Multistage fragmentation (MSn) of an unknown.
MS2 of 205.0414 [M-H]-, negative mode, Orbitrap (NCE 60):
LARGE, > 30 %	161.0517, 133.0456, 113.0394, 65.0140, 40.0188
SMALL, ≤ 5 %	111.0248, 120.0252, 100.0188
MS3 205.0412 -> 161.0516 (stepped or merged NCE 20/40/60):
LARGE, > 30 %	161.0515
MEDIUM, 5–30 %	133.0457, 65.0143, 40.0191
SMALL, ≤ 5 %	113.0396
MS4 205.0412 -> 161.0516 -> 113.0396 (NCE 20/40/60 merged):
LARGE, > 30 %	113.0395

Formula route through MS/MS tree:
C10H6FN2O2- -(CO2)-> C9H6FN2- -(FHN2)-> C9H5-
{"formula": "C10H7FN2O2", "smiles": "O=C(O)c1cn[nH]c1-c1ccc(F)cc1"}
